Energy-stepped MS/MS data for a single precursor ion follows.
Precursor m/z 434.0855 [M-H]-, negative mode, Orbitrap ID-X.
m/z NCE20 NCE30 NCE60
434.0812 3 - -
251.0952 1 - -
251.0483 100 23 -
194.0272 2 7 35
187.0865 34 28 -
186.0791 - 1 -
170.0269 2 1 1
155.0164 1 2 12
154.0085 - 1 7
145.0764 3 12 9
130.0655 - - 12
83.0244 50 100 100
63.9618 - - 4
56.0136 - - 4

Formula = C19H21N3O5S2
Smiles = Cc1ccc(S(=O)(=O)Cc2noc(CCNS(=O)(=O)c3ccc(C)cc3)n2)cc1
Name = 4-METHYL-N-(2-{3-[(4-METHYLBENZENESULFONYL)METHYL]-1,2,4-OXADIAZOL-5-YL}ETHYL)BENZENE-1-SULFONAMIDE
